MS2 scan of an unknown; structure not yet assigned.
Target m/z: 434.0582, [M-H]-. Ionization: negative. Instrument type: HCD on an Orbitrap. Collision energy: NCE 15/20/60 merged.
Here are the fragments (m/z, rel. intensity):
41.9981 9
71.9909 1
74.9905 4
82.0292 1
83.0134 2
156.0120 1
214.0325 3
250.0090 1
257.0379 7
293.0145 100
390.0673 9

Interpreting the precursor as [M-H]- gives M = 434.0582 + 1.0073, i.e. 435.0655 Da.
Elemental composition C19H18ClN3O5S (-0.2 ppm, RDBE 12), picked from 159 formulas within 5 ppm.
MS2 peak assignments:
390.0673 C18H17ClN3O3S-, loss of carbon dioxide (CO2)
293.0145 C13H10ClN2O2S-, loss of C6H7NO3
41.9981 CNO-, loss of C18H17ClN2O4S; cyanate
Fragment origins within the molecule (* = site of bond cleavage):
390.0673 *C1N2C(=O)C(NC(=O)c3c(-c4ccccc4Cl)noc3C)C2SC1(C)C
The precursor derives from cloxacillin (C19H18ClN3O5S), SMILES Cc1onc(-c2ccccc2Cl)c1C(=O)NC1C(=O)N2C1SC(C)(C)C2C(=O)O.
Ontology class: Amino acids, peptides, and analogues
